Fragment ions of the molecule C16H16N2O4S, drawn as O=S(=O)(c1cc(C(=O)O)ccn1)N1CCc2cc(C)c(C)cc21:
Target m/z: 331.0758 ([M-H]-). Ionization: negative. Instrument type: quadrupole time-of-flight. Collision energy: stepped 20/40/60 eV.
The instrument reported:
# 30-100%
144.0819 [C10H10N-], 146.0975 [C10H12N-], 210.0597 [C10H12NO2S-]
# 5-30%
223.1242, 287.0867 [C15H15N2O2S-], 331.0768 [C16H15N2O4S-]
# 0-5%
239.1194
CCS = 174.3
